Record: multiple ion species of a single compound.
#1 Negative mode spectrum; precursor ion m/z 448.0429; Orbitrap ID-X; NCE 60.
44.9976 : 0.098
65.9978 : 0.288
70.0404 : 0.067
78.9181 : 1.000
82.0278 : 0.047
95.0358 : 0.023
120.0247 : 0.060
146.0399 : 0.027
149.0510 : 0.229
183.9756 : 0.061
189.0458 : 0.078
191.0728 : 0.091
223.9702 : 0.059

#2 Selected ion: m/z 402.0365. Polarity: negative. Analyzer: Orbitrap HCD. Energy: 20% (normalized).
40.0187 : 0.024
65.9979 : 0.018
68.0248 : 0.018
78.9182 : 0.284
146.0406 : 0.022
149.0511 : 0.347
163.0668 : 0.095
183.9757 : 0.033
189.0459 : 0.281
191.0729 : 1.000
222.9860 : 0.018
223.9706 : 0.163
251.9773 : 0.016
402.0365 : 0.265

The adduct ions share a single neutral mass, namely 403.0447 from 448.0429 as [M+HCOO]-; 403.0438 from 402.0365 as [M-H]-.
Q: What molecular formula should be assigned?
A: C17H15BrFN5O
Q: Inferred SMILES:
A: Cc1ccc(NC(=O)c2nnn(Cc3ccc(F)cc3)c2N)c(Br)c1
